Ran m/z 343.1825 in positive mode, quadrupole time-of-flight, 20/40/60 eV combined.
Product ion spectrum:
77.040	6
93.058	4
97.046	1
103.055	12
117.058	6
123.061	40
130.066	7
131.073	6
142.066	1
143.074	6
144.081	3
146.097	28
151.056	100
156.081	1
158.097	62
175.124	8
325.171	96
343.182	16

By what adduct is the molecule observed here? [M+H]+
What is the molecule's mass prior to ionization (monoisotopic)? 342.1744
Q: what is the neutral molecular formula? C20H23FN2O2
Q: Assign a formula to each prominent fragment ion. 325.171 C20H22FN2O+, 151.056 C9H8FO+, 123.061 C8H8F+
Candidate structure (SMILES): Cc1cc(C(=O)N2CCC(O)(Cc3ccccn3)CC2)cc(C)c1F
